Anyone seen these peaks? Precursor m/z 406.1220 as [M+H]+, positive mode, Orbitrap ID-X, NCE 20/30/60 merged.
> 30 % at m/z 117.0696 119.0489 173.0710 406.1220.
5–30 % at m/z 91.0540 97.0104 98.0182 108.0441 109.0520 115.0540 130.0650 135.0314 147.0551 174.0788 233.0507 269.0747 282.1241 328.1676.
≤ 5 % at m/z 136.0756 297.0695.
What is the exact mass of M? 405.1147. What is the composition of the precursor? C22H20N3O3S+. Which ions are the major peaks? 282.1241 C16H16N3O2+; 174.0788 C10H10N2O+; 173.0710 C10H9N2O+; 119.0489 C8H7O+; 97.0104 C5H5S+. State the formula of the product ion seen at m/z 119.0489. C8H7O+. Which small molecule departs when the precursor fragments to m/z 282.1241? C6H4OS. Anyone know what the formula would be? C22H19N3O3S. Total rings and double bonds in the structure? 15. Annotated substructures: amide, benzene ring, thiophene. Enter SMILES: Cc1ccccc1-c1nnc(COc2ccc(NC(=O)Cc3cccs3)cc2)o1. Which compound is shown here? N-(4-{[5-(2-METHYLPHENYL)-1,3,4-OXADIAZOL-2-YL]METHOXY}PHENYL)-2-(THIOPHEN-2-YL)ACETAMIDE.
